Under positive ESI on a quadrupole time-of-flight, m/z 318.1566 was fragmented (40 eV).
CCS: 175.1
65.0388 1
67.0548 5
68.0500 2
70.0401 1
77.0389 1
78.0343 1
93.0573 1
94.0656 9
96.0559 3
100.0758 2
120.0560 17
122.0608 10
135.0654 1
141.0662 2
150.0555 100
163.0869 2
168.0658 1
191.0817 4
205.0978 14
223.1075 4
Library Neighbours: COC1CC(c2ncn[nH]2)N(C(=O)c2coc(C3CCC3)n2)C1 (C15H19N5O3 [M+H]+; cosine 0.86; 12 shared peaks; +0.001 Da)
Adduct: [M+H]+
Formula: C15H19N5O3
Smiles: COC1CC(c2ncn[nH]2)N(C(=O)c2coc(CC3CC3)n2)C1
